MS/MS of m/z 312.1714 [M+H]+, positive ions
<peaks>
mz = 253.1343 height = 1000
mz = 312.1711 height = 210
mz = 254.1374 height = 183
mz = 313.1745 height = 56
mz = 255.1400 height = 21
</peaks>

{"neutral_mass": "311.1634", "formula": "C18H21N3O2", "smiles": "CNC(=O)C1Cc2ccccc2CN1Cc1ccn(C)c(=O)c1", "instrument": "Bruker timsTOF Pro 2", "collision_energy": "20 eV", "ccs": "174.6"}
